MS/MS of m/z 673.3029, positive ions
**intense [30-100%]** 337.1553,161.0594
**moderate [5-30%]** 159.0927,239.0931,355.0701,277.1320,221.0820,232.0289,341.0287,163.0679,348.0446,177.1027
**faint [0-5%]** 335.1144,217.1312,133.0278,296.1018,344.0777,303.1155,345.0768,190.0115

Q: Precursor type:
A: [2M+H]+
Q: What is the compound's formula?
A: C20H20N2O3
Q: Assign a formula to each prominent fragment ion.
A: 337.1553 C20H21N2O3+, 161.0594 C10H9O2+, 159.0927 C10H11N2+
Q: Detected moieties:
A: amide, lactam, benzene ring
Q: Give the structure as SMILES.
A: CN1C(=O)CCN(C(=O)c2ccccc2OC2CC2)c2ccccc21
Q: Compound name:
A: 5-(2-cyclopropoxybenzoyl)-1-methyl-2,3,4,5-tetrahydro-1H-1,5-benzodiazepin-2-one
Q: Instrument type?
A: Bruker timsTOF Pro 2
Q: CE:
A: 40 eV
Q: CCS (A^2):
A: 236.4
